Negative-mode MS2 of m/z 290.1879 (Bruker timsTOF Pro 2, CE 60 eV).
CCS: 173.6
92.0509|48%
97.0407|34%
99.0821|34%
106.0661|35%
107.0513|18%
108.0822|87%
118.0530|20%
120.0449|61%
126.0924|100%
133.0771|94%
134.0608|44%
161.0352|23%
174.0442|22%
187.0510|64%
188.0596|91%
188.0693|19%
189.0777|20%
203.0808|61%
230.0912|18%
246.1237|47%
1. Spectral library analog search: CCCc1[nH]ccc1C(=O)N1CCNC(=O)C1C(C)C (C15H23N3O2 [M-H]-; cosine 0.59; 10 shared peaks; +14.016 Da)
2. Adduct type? [M-H]-
3. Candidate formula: C16H25N3O2
4. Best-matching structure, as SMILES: CC(C)CC1C(=O)NCCN1C(=O)c1cc[nH]c1C(C)C
